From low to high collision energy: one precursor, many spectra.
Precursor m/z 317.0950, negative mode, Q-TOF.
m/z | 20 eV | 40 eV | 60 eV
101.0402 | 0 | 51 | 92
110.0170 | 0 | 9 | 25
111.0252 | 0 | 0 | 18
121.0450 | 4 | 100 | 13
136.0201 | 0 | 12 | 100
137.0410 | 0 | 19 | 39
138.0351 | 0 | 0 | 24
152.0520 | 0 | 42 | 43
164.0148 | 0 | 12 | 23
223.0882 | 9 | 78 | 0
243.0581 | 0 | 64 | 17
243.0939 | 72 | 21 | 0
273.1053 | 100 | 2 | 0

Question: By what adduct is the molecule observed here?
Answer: [M-H]-
Question: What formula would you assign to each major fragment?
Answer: 273.1053 C15H14FN2O2-, 243.0939 C14H12FN2O-, 243.0581 C13H8FN2O2-, 223.0882 C14H11N2O-, 152.0520 C8H7FNO-, 137.0410 C8H6FO-, 121.0450 C8H6F-, 111.0252 C6H4FO-
Question: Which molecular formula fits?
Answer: C16H15FN2O4
Question: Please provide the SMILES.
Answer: COc1ccc(C(C)NC(=O)c2ccnc(C(=O)O)c2)cc1F
Question: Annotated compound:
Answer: 4-{[1-(3-fluoro-4-methoxyphenyl)ethyl]carbamoyl}pyridine-2-carboxylic acid
